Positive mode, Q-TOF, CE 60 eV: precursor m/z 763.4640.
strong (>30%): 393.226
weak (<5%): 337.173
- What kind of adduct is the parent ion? [2M+Na]+
- Candidate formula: C21H30N4O2
- Interpreted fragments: 393.226 C21H30N4NaO2+
